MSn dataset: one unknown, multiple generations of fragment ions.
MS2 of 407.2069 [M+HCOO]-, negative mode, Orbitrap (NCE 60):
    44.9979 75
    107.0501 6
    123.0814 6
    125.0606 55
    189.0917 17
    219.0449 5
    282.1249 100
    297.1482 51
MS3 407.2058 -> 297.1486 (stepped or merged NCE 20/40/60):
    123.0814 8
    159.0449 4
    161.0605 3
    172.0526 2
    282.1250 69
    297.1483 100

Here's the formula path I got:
C22H31O7- -(C3H10O4)-> C19H21O3-
1. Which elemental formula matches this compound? C21H30O5
2. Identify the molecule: hydrocortisone
3. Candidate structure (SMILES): CC12CCC(=O)C=C1CCC1C2C(O)CC2(C)C1CCC2(O)C(=O)CO
